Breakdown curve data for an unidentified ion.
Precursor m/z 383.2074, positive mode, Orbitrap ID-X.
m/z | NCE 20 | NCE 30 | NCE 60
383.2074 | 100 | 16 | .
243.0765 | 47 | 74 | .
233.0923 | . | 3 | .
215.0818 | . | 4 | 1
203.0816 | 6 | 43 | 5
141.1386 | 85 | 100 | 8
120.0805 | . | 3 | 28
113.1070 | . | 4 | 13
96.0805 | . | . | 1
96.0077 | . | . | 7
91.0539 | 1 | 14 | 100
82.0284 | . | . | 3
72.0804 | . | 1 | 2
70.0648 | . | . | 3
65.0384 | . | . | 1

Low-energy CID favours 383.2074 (C21H27N4O3+), whereas high-energy CID favours 91.0539 (C7H7+).
Adduct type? [M+H]+. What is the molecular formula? C21H26N4O3. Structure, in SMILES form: O=C(Cn1c(=O)ccn(Cc2ccccc2)c1=O)N1CCC(N2CCCC2)C1.
